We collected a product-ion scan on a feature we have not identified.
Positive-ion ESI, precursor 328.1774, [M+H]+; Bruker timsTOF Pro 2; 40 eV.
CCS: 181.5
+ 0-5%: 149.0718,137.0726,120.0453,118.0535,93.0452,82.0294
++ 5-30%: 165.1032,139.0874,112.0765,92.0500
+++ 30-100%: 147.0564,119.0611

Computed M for [M+H]+: 328.1774 - 1.0073 = 327.1701
Accurate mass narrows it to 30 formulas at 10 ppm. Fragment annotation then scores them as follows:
C14H22FN5O3 -1.7 ppm, 100%
C17H21N5O2 +1.8 ppm, 100%
C15H26N3O3P -3.2 ppm, 100%
Tie-break: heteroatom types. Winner C17H21N5O2 (+1.8 ppm, RDBE 10); runner-up C14H22FN5O3 needs more element kinds.
Annotated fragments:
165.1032 C9H13N2O+, loss of C8H9N3O
147.0564 C8H7N2O+, loss of C9H15N3O
139.0874 C7H11N2O+, loss of C10H11N3O
119.0611 C7H7N2+, loss of C10H15N3O2
92.0500 C6H6N+, loss of C11H16N4O2
Substructures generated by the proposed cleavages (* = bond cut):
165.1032 *CCCC(c1nnc(C)o1)C(*)C
147.0564 *C(=O)c1cnc(C2CC2)nc1
119.0611 *c1cnc(C2CC2)nc1
Note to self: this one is Cc1nnc(C2CCCN(C(=O)c3cnc(C4CC4)nc3)C2C)o1, C17H21N5O2.
